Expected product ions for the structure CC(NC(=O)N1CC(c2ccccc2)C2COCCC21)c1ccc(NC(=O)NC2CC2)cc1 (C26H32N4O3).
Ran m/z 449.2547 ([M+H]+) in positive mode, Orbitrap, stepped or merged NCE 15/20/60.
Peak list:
Strong: m/z 120.0805 [C8H10N+] / 203.1178 [C12H15N2O+]
Medium: m/z 273.1599 [C16H21N2O2+] / 230.1177 [C14H16NO2+] / 177.1023 [C10H13N2O+] / 204.1383 [C13H18NO+]
Weak: m/z 58.0650 [C3H8N+] / 146.0598 [C9H8NO+] / 103.0539 [C8H7+] / 141.0696 [C11H9+] / 247.1441 [C14H19N2O2+] / 143.0854 [C11H11+]
